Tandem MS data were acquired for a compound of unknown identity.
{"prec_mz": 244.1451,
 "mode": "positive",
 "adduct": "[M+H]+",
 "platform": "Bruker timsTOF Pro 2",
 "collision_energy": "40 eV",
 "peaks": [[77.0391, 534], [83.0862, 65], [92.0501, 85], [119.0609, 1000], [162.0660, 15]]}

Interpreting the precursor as [M+H]+ gives M = 244.1451 - 1.0073, i.e. 243.1378 Da.
Elemental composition C14H17N3O (+2.7 ppm, RDBE 8), picked from 8 formulas within 10 ppm.
How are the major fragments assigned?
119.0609 C7H7N2+, loss of C7H11NO
83.0862 C6H11+, loss of C8H7N3O
77.0391 C6H5+, loss of C8H13N3O; phenyl
Cleaved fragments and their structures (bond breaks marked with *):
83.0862 *C1CCCCC1
77.0391 *c1ccccc1
Final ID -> c1ccc(-c2noc(NC3CCCCC3)n2)cc1 | C14H17N3O
